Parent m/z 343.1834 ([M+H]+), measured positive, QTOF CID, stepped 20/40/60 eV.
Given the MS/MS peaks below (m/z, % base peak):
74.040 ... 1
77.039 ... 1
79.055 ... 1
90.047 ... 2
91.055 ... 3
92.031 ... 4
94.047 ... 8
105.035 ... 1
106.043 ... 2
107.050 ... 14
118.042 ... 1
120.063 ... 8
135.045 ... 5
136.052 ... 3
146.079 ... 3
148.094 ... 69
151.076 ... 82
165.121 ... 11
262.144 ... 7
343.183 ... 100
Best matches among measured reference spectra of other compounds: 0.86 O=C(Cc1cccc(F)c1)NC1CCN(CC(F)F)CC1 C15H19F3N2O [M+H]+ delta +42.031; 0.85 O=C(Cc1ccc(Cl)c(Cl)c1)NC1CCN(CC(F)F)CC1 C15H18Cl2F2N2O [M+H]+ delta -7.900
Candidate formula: C17H24F2N2O3
Interpreted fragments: 262.144 C15H20NO3+, 165.121 C7H15F2N2+, 148.094 C7H12F2N+, 120.063 C5H8F2N+, 94.047 C3H6F2N+, 92.031 C3H4F2N+, 91.055 C7H7+
Are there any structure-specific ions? 91.055 = benzyl/tropylium
Count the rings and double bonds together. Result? 6
Which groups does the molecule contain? amide; methoxy; tertiary amine; benzene ring; piperidine
Report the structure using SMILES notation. COc1ccc(CC(=O)NC2CCN(CC(F)F)CC2)cc1OC
Name: N-[1-(2,2-difluoroethyl)piperidin-4-yl]-2-(3,4-dimethoxyphenyl)acetamide
